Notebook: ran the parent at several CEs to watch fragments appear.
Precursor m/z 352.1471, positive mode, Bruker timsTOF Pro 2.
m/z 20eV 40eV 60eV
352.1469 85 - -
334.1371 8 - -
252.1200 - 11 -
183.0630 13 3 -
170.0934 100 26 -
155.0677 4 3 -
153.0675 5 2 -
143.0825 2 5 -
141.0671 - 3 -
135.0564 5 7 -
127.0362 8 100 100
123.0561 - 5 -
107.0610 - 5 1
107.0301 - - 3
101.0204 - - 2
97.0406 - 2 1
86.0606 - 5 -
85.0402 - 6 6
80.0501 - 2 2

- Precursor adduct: [M+H]+
- Annotate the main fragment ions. 252.1200 C14H16F2NO+; 183.0630 C10H9F2O+; 127.0362 C7H5F2+
- Which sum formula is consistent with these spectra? C17H19F2N3O3
- Deduced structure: O=C(CCCc1cc(F)ccc1F)NC1COCC1Oc1cn[nH]c1
- Proposed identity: 4-(2,5-difluorophenyl)-N-[(3S,4S)-4-(1H-pyrazol-4-yloxy)oxolan-3-yl]butanamide
